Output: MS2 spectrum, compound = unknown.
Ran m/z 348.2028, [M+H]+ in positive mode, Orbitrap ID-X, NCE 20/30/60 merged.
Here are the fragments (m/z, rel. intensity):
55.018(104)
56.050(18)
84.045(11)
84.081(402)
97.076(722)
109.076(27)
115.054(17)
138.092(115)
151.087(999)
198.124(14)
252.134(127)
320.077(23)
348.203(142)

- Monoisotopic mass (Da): 347.1957
- Fragment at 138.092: C8H12NO+
- Product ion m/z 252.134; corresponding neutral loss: C5H8N2
- Formula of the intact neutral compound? C17H25N5O3
- Anyone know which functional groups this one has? amide, piperidine, pyrazole
- What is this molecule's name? 3-(3,5-DIMETHYL-1H-PYRAZOL-1-YL)-1-{3-[(3-METHYL-1,2,4-OXADIAZOL-5-YL)METHOXY]PIPERIDIN-1-YL}PROPAN-1-ONE
- Molecular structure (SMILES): n1c(C)cc(C)n1CCC(=O)N1CCCC(OCc2nc(C)no2)C1
